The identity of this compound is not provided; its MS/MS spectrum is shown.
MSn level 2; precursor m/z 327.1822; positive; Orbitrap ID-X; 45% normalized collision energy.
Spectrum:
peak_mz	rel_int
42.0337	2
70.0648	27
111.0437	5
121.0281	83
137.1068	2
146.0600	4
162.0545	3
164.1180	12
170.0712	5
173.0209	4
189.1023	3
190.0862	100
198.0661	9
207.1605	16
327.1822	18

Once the [M+H]+ adduct is accounted for, M = 327.1822 - 1.0073 = 326.1749 Da.
formula_candidates=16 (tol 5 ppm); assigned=C18H22N4O2; error=+2.0 ppm; rdbe=10
Working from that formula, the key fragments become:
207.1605 C11H19N4+, loss of C7H4O2
198.0661 C11H8N3O+, loss of C7H15NO
190.0862 C11H12NO2+, loss of C7H11N3
170.0712 C10H8N3+, loss of C8H15NO2
164.1180 C9H14N3+, loss of C9H9NO2
121.0281 C7H5O2+, loss of C11H18N4
70.0648 C4H8N+, loss of C14H15N3O2
Which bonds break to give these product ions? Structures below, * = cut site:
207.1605 *N1CCN(c2ccnc(C(C)C)n2)CC1
190.0862 *CCN(CC*)C(=O)c1cccc(O)c1
121.0281 *C(=O)c1cccc(O)c1
Record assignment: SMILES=CC(C)c1nccc(N2CCN(C(=O)c3cccc(O)c3)CC2)n1; formula=C18H22N4O2
